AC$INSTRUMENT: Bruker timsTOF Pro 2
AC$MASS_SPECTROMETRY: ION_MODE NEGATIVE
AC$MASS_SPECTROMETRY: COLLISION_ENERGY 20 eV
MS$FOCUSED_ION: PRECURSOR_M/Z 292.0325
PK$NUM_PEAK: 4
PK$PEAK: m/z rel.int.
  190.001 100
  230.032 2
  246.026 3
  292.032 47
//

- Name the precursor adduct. [M-H]-
- Calculate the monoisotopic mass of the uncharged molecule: 293.0392
- Neutral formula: C10H15NO5S2
- Looking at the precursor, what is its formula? C10H14NO5S2-
- SMILES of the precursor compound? O=S(=O)(NCC(C)(O)C(=O)O)c1cc(C)c(C)s1
